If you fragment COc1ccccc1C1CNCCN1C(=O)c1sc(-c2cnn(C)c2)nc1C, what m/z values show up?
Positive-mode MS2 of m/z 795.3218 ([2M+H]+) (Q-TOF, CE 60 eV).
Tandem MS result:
big peaks (above 30% of base peak)	398.165 [C20H24N5O2S+]
mid-size peaks (5-30%)	206.039 [C9H8N3OS+]
small peaks (below 5%)	105.069 [C8H9+]	174.091 [C11H12NO+]
